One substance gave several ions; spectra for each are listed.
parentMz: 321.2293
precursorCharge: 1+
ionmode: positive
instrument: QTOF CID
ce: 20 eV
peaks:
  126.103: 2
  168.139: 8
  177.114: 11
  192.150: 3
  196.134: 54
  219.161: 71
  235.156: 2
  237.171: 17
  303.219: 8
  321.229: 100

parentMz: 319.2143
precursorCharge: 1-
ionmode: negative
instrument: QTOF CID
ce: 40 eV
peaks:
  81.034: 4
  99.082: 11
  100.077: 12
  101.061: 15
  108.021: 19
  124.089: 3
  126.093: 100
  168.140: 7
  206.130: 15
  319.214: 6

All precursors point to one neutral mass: 320.2220 from 321.2293 as [M+H]+; 320.2216 from 319.2143 as [M-H]-.
Which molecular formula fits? C17H28N4O2
Determine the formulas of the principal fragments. from the [M-H]- precursor, 206.130 C11H16N3O-, 126.093 C7H12NO-, 108.021 C4H2N3O-, 100.077 C5H10NO-, 99.082 C6H11O-
Structure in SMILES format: CC(C)n1cc(NC(=O)C2CCCN(C(=O)C(C)(C)C)C2)cn1
